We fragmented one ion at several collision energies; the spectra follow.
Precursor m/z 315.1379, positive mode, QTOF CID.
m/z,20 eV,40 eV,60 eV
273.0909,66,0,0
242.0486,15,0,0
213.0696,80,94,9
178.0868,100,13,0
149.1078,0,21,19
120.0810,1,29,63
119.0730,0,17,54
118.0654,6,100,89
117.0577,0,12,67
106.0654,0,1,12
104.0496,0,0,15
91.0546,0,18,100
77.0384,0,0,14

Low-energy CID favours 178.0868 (C10H12NO2+), whereas high-energy CID favours 91.0546 (C7H7+).
Q: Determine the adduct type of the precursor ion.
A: [M+H]+
Q: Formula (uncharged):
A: C14H22N2O4S
Q: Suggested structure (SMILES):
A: COC(=O)CNc1cc(S(=O)(=O)N(C)C(C)C)ccc1C
Q: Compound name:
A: methyl 2-({2-methyl-5-[methyl(propan-2-yl)sulfamoyl]phenyl}amino)acetate
